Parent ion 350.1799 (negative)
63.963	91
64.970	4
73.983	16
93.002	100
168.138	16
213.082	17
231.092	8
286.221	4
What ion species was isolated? [M-H]-. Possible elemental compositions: C17H23F2N5O (+0.3 ppm), C19H29NO3S (+1.0 ppm), C17H26FN5S (-6.0 ppm), C10H26N9O3P (-7.0 ppm), C14H27ClFN5O2 (+9.8 ppm); 33 CHNOPSFCl formulas within 10 ppm. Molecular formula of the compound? C19H29NO3S. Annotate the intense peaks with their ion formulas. 213.082 C10H15NO2S-, 168.138 C10H18NO-, 93.002 C2H5O2S-, 73.983 C2H2OS-, 63.963 O2S-. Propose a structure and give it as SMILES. Cc1ccc(C)c(CS(=O)(=O)C(C)C(=O)NC2CCC(C)CC2)c1. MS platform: Bruker timsTOF Pro 2. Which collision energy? 40 eV. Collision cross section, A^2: 185.0.
